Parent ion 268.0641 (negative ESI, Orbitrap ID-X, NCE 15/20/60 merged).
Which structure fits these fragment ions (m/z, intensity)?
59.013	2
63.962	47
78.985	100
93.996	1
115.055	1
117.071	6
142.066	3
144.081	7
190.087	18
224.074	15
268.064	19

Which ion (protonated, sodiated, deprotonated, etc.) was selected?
[M-H]-
Write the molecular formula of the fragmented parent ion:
C12H14NO4S-
Identify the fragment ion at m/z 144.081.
C10H10N-
What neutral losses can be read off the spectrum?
CO2 (carbon dioxide) to 224.074
So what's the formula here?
C12H15NO4S
SMILES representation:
CS(=O)(=O)N1CCc2ccccc2C1CC(=O)O
